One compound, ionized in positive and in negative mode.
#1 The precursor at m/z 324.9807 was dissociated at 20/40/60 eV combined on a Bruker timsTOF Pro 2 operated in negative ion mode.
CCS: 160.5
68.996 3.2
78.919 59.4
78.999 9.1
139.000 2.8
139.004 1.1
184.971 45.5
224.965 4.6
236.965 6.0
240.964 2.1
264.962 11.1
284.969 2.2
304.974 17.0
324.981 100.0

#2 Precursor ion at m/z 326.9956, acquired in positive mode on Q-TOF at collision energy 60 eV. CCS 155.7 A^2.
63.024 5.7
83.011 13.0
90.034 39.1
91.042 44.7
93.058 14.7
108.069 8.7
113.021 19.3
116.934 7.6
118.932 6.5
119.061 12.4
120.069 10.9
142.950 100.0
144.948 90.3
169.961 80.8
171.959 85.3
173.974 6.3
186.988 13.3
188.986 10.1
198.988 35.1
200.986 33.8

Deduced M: 325.9880 from 324.9807 as [M-H]-, 325.9883 from 326.9956 as [M+H]+.
formula: C10H10BrF3N2O2
fragments: from the [M+H]+ precursor, 113.021 C3H4F3O+; 93.058 C6H7N+; 91.042 C6H5N+; 90.034 C6H4N+; 83.011 C2H2F3+
smiles: c1cc(Br)c(C)nc1NC(=O)COCC(F)(F)F
